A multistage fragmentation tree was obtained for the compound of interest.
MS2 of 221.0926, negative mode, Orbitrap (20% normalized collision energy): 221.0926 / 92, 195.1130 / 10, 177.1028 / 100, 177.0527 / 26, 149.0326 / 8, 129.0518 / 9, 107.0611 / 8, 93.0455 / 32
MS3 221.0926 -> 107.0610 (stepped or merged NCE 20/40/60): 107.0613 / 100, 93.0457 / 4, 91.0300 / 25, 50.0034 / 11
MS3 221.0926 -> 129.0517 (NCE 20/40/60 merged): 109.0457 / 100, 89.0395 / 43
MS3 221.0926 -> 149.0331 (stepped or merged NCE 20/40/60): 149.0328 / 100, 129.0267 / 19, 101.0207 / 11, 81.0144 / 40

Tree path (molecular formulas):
C11H13N2O3- -(C5H6O3)-> C6H7N2-
Which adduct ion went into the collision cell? [M-H]-. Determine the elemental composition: C11H14N2O3. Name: 2-[2-(hydroxymethyl)pyrrolidin-1-yl]pyridine-4-carboxylic acid. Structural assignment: O=C(O)c1ccnc(N2CCCC2CO)c1.
